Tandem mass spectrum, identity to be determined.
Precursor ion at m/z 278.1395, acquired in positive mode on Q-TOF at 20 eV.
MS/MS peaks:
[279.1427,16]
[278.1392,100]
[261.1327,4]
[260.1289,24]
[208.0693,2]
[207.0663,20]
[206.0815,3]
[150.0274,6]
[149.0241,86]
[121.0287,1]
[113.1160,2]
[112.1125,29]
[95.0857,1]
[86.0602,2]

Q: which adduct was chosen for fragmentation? [M+H]+. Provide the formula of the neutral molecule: C15H19NO4. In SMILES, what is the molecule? CC1CN(C(=O)c2ccc(C(=O)O)cc2)CC(C)(C)O1. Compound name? 4-(2,2,6-trimethylmorpholine-4-carbonyl)benzoic acid.
